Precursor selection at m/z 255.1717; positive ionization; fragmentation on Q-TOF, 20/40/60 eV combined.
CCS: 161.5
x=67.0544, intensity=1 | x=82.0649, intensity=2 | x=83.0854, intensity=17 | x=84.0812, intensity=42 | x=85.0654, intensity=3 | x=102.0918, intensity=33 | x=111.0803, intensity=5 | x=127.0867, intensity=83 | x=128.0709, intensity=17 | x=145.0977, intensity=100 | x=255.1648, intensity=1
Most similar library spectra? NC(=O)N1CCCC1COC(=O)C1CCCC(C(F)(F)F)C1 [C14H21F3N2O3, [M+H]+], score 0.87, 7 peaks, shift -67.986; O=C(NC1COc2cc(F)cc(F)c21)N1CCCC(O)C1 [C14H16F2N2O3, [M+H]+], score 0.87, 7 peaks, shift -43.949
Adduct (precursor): [M+H]+
State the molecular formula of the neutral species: C13H22N2O3
Best-matching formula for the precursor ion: C13H23N2O3+
How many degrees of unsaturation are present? 4
Proposed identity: (1-carbamoylpyrrolidin-2-yl)methyl 2-cyclopentylacetate
Compound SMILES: C(N)(=O)N1CCCC1COC(=O)CC1CCCC1
